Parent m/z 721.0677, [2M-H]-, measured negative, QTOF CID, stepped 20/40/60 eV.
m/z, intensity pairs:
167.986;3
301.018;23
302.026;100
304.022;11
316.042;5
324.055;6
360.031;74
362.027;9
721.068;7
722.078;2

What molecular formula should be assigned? C14H16ClNO6S. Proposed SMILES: O=C(O)COc1ccc(NC(=O)CC2CCS(=O)(=O)C2)cc1Cl. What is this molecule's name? 2-{2-chloro-4-[2-(1,1-dioxo-1lambda6-thiolan-3-yl)acetamido]phenoxy}acetic acid.
